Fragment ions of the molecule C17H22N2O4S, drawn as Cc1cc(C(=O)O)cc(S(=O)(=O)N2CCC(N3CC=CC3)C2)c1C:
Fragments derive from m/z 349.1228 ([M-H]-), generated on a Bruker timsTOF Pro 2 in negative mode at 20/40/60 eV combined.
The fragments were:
63.9631 13 O2S-
64.9709 14 HO2S-
169.0338 6 C8H9O2S-
201.0712 88
349.1232 100 C17H21N2O4S-
CCS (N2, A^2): 183.3
